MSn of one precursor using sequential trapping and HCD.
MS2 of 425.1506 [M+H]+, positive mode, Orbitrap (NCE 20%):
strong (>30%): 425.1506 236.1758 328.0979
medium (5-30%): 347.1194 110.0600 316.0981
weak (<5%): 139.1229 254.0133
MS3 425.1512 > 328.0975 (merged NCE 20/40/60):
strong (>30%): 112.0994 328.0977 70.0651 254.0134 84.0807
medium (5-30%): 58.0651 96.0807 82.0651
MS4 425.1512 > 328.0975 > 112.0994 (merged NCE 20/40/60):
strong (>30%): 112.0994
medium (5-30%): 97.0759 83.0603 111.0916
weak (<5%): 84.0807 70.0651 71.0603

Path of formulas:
C20H27Cl2N4O2+ -(C5H7NO)-> C15H20Cl2N3O+ -(C9H8Cl2NO)-> C6H12N2+
Formula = C20H26Cl2N4O2
Smiles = Cc1nc(CN2CCCN(C(C)C(=O)Nc3cccc(Cl)c3Cl)CC2)oc1C
